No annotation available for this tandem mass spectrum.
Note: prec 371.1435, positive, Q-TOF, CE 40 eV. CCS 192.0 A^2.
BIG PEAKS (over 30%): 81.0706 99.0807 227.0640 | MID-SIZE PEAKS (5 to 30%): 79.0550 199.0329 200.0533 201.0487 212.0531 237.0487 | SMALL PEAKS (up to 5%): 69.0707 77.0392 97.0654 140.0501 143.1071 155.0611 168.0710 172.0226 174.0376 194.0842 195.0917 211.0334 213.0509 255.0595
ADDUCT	[M+H]+
FORMULA	C20H22N2O3S
SMILES	CC(OCC1CCCCO1)C(=O)Nc1sc(-c2ccccc2)cc1C#N
NAME	N-(3-cyano-5-phenylthiophen-2-yl)-2-[(oxan-2-yl)methoxy]propanamide
